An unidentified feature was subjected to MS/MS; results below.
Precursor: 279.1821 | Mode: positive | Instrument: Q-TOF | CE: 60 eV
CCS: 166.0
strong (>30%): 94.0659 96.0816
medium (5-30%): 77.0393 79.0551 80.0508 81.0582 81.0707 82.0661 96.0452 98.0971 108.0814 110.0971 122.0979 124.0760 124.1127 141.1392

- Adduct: [M+H]+
- From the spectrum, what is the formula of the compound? C14H22N4O2
- Proposed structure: Cc1cc(CNC(=O)N2CCC3CCN(C)CC32)on1
- Record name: rac-(3aR,7aS)-6-methyl-N-[(3-methyl-1,2-oxazol-5-yl)methyl]-octahydro-1H-pyrrolo[2,3-c]pyridine-1-carboxamide
